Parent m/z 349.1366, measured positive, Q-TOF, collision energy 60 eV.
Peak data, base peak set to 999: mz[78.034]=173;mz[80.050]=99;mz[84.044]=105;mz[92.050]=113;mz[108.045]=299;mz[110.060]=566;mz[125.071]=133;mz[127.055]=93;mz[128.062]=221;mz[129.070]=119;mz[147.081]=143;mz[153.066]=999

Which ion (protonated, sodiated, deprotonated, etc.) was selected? [M+H]+
What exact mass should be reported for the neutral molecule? 348.1285
Write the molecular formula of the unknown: C18H18F2N2O3
Substructures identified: amide, benzene ring, pyridine
Translate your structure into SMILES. Cn1ccc(C(=O)NC2CCCc3cc(OC(F)F)ccc32)cc1=O
